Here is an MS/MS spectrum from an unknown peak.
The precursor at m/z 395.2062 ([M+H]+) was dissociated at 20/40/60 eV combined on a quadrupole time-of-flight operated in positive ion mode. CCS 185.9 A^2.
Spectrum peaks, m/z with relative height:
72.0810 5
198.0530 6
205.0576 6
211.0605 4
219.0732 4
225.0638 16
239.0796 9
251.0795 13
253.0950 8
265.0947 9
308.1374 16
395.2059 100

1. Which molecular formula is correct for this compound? C20H25F3N4O
2. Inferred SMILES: CC(C)NC(=O)CN1CCCN(c2cc(C(F)(F)F)nc3ccccc23)CC1
3. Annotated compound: N-(propan-2-yl)-2-{4-[2-(trifluoromethyl)quinolin-4-yl]-1,4-diazepan-1-yl}acetamide
